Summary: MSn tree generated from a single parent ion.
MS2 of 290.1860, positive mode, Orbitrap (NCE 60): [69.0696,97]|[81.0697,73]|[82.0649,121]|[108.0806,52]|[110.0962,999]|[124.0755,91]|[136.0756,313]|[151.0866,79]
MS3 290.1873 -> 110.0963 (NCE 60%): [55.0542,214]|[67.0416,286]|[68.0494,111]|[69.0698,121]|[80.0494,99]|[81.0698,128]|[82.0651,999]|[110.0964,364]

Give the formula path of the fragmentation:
C16H24N3O2+ -(C9H12N2O2)-> C7H12N+
adduct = [M+H]+
formula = C16H23N3O2
smiles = COc1cc(CCNC(=O)C23CCCC2NCC3)ccn1
